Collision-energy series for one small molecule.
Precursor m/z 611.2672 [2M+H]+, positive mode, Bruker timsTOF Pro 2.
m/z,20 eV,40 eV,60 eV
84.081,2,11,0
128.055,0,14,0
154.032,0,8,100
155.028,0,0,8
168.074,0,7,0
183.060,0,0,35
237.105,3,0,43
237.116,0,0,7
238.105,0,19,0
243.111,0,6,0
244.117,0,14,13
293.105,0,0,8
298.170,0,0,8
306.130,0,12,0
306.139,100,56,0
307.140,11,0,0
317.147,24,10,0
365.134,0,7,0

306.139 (C14H20N5OS+) is most intense at low collision energy but is overtaken by 154.032 (C7H8NOS+) at high collision energy.
1. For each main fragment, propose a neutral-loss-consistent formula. 306.139 C14H20N5OS+, 237.105 C12H17N2OS+, 183.060 C8H11N2OS+, 154.032 C7H8NOS+, 84.081 C5H10N+
2. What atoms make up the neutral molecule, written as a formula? C14H19N5OS
3. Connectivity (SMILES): CC(C)c1nc(C(=O)N2CCCC(n3cncn3)C2)cs1
4. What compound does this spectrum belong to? 1-[2-(propan-2-yl)-1,3-thiazole-4-carbonyl]-3-(1H-1,2,4-triazol-1-yl)piperidine
